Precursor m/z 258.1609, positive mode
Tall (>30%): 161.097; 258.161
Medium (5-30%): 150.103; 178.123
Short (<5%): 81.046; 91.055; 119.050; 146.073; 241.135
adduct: [M+H]+
neutral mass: 257.1528
candidate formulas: C12H20FN3O2 (-1.3 ppm), C15H19N3O (+3.2 ppm), C9H21F2N3O3 (-5.7 ppm), C10H19F4N3 (+8.2 ppm), C12H23N3OS (-10.0 ppm); 9 CHNOPSFCl formulas within 10 ppm
formula: C15H19N3O
smiles: COc1ccc(C2CCCN2Cc2cc[nH]n2)cc1
name: 3-{[2-(4-methoxyphenyl)pyrrolidin-1-yl]methyl}-1H-pyrazole
instrument: Bruker timsTOF Pro 2
collision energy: 20 eV
ccs: 160.0
